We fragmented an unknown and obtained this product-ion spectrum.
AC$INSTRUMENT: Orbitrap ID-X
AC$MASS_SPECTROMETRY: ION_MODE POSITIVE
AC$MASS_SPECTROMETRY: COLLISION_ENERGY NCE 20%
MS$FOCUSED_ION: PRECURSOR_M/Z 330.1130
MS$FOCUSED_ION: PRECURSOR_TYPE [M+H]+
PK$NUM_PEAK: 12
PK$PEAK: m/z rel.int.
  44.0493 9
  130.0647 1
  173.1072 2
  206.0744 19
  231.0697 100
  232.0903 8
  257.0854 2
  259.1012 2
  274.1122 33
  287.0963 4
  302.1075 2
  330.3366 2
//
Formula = C14H15N7OS
Smiles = CC(C(=O)Nc1nnc(CCc2ccccc2)s1)n1cnnn1
